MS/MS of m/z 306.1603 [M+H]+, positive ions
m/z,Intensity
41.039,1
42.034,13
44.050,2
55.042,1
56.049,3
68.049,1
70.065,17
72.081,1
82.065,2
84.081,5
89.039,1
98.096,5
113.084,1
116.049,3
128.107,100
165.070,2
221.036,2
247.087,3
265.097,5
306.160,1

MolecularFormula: C16H20FN3O2. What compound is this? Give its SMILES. Cc1cc(-c2noc(C(C)N3CCOC(C)C3)n2)ccc1F. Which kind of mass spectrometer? Orbitrap ID-X, MSn scans merged into one pseudo-MS2. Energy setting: NCE 15/20/30/40/60 merged.
